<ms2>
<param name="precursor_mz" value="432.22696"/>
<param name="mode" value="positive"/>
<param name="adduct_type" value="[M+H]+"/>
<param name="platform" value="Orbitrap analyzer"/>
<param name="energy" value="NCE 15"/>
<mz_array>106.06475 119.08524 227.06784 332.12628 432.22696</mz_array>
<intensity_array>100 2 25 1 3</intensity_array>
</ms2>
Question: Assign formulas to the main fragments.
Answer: 227.06784 C10H7N6O+; 106.06475 C7H8N+
Question: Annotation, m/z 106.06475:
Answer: C7H8N+
Question: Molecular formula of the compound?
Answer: C22H25N9O
Question: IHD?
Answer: 15
Question: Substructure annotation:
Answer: amide; tertiary amine; benzene ring; piperazine; pyrazole; pyrimidine
Question: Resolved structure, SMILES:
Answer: c1(NC(=O)c2[nH]ncc2Nc2ncnc3[nH]ccc23)ccc(CN2CCN(C)CC2)cc1
